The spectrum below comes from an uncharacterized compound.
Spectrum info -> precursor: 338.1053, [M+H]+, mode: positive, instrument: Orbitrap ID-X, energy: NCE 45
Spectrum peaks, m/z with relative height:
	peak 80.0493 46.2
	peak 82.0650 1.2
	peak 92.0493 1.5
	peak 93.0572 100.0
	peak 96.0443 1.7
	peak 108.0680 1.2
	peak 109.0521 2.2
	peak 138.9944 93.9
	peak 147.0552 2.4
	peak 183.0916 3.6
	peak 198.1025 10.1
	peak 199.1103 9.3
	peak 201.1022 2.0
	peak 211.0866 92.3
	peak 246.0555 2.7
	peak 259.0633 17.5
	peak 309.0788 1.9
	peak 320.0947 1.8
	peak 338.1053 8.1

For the [M+H]+ case the neutral comes to 338.1053 - 1.0073 = 337.0980 Da.
Accurate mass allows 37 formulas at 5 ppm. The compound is C19H16ClN3O (-0.5 ppm, 13 rings plus double bonds).
Fragment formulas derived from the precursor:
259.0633 C14H12ClN2O+, loss of C5H5N
211.0866 C13H11N2O+, loss of C6H6ClN
199.1103 C12H13N3+, loss of C7H4ClO
198.1025 C12H12N3+, loss of C7H5ClO
138.9944 C7H4ClO+, loss of C12H13N3
93.0572 C6H7N+, loss of C13H10ClN2O
80.0493 C5H6N+, loss of C14H11ClN2O
Substructure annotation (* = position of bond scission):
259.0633 *CNc1cccc(NC(=O)c2ccccc2Cl)c1
211.0866 *Nc1cccc(NC(=O)c2ccccc2*)c1
199.1103 *Nc1cccc(NCc2ccncc2)c1
198.1025 *Nc1cccc(NCc2ccncc2)c1
Confirmed: O=C(Nc1cccc(NCc2ccncc2)c1)c1ccccc1Cl (C19H16ClN3O).
